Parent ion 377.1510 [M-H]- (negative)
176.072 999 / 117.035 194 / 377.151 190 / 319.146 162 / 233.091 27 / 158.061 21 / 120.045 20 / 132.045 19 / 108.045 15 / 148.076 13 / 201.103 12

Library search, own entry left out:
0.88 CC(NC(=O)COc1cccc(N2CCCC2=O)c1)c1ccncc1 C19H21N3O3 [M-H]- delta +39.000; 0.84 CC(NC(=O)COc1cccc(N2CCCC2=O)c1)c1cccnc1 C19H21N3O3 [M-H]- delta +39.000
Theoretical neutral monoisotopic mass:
378.1580
Formula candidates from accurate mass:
C22H22N2O4 (+0.8 ppm), C13H21F3N8S (+5.5 ppm), C17H28F2N2OS2 (-7.5 ppm); 101 CHNOPSFCl formulas within 10 ppm
Which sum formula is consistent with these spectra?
C22H22N2O4
Annotated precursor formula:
C22H21N2O4-
Q: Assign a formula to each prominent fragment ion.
319.146 C20H19N2O2-, 176.072 C10H10NO2-, 117.035 C8H5O-
Please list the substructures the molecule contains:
amide; lactam; benzene ring; furan
Molecular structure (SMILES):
CC(NC(=O)COc1cccc(N2CCCC2=O)c1)c1cc2ccccc2o1
Instrument:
Bruker timsTOF Pro 2
Which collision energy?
20/40/60 eV combined
Collision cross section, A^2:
189.4
